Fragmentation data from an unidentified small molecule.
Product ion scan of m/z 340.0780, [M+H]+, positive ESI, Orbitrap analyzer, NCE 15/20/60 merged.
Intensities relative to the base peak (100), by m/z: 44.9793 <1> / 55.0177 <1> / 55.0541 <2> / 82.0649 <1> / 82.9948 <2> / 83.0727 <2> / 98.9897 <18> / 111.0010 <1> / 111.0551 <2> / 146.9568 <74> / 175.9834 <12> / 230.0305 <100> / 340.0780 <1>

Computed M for [M+H]+: 340.0780 - 1.0073 = 339.0707
Candidate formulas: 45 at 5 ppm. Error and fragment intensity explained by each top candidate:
C14H17N3O3S2 -1.2 ppm, 100%
C9H18ClN7OS2 +1.3 ppm, 100%
C10H14FN3O9 -2.0 ppm, 89%
C12H17ClF2N3O2P -2.3 ppm, 90%
C13H17Cl2F2N3O -2.8 ppm, 90%
Parsimony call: C14H17N3O3S2 (-1.2 ppm, RDBE 8) beats C9H18ClN7OS2, which covers the fragments equally but needs more heteroatom kinds.
What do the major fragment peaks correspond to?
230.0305 C9H12NO2S2+, loss of C5H6N2O
175.9834 C5H6NO2S2+, loss of C9H12N2O
146.9568 C4H3O2S2+, loss of C10H15N3O
Substructures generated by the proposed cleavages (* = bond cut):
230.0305 *C1CCCN(S(=O)(=O)c2cccs2)C1
146.9568 *S(=O)(=O)c1cccs1
Structure: Cc1ccc(OC2CCCN(S(=O)(=O)c3cccs3)C2)nn1 (C14H17N3O3S2).
